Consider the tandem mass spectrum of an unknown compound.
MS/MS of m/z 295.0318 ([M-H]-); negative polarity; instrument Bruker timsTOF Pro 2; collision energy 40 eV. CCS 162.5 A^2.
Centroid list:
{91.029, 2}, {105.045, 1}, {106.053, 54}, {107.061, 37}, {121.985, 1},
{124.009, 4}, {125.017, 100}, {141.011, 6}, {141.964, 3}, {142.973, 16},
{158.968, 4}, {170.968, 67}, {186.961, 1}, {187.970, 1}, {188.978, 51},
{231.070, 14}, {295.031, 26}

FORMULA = C13H13ClN2O2S
SMILES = Cc1cnccc1NS(=O)(=O)c1ccc(Cl)cc1C
